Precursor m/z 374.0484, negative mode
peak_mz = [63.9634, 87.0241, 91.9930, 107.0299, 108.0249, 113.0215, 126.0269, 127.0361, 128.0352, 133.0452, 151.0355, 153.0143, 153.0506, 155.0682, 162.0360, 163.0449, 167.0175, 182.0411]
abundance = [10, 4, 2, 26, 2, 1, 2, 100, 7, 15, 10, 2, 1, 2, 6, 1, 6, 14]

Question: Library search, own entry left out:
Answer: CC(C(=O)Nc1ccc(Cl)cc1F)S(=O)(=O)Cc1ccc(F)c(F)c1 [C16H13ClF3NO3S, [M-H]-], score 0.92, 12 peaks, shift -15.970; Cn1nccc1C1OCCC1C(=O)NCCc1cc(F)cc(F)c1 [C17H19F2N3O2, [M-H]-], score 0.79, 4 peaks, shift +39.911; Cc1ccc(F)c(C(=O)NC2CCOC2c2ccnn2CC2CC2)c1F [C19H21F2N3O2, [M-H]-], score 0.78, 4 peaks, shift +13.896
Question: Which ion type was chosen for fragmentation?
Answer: [M-H]-
Question: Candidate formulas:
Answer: C16H20Cl2NO3P (-0.3 ppm), C16H13F4NO3S (+1.2 ppm), C10H18FN3O7S2 (-3.6 ppm), C12H12F6N3O2P (-3.9 ppm); 157 CHNOPSFCl formulas within 10 ppm
Question: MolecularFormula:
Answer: C16H13F4NO3S
Question: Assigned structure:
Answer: CC(C(=O)Nc1cc(F)ccc1F)S(=O)(=O)Cc1ccc(F)c(F)c1
Question: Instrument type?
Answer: Bruker timsTOF Pro 2
Question: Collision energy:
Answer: 60 eV
Question: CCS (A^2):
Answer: 176.1
